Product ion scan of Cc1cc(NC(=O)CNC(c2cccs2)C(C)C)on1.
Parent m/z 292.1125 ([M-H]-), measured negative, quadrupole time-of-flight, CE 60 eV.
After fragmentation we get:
pk 65.999 6
pk 82.996 100
pk 96.032 5
pk 96.035 15
pk 97.041 20
